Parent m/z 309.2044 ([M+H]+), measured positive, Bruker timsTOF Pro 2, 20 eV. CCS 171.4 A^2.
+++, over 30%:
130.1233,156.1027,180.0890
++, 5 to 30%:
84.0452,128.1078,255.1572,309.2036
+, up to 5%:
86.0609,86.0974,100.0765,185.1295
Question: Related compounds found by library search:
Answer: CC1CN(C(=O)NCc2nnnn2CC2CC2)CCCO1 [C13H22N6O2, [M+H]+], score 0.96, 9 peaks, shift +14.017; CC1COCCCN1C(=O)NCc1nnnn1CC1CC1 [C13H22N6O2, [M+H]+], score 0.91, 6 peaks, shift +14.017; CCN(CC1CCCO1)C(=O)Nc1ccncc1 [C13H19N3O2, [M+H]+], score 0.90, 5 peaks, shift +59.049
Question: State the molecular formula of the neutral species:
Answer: C14H24N6O2
Question: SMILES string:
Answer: CCC1CN(C(=O)NCc2nnnn2CC2CC2)CCCO1
